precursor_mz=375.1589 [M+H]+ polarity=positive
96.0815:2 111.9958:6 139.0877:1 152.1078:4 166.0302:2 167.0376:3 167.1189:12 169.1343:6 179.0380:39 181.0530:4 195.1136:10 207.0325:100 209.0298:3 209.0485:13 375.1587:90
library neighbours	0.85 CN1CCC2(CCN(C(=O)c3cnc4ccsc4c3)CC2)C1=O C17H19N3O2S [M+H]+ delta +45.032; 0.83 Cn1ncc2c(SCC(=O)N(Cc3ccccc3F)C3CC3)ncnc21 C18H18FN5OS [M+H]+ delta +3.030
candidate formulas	C16H26N2O6S (+1.2 ppm), C19H23ClN4O2 (+1.8 ppm), C9H21ClF2N10O2 (+2.9 ppm); 102 CHNOPSFCl formulas within 10 ppm
formula	C19H23ClN4O2
precursor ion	C19H24ClN4O2+
fragments	209.0485 C10H10ClN2O+, 207.0325 C10H8ClN2O+, 195.1136 C10H15N2O2+, 179.0380 C9H8ClN2+, 167.1189 C9H15N2O+
rdbe	10
smiles	C1CN(C(=O)c2c(CC)nc3ccc(Cl)cn23)CCC12CCN(C)C2=O
instrument	Bruker timsTOF Pro 2
collision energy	40 eV
ccs	185.4
